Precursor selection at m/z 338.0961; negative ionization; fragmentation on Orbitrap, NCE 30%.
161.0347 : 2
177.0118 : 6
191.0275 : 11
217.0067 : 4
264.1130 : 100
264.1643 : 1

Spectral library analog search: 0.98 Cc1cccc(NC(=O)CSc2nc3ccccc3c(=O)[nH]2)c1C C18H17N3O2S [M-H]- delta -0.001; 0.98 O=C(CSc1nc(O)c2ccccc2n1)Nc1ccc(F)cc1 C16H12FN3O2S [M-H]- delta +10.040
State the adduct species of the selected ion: [M-H]-
Enter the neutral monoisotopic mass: 339.1041
Formula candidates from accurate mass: C10H21N5O4S2 (-0.4 ppm), C17H19ClFNO3 (-1.1 ppm), C18H17N3O2S (-2.3 ppm), C9H16F2N7O3P (+4.0 ppm), C12H22ClN3O4S (+4.2 ppm); 39 CHNOPSFCl formulas within 5 ppm
Deduce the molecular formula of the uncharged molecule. C18H17N3O2S
Looking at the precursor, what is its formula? C18H16N3O2S-
Putative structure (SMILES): Cc1cccc(C)c1NC(=O)CSc1nc(=O)c2ccccc2[nH]1
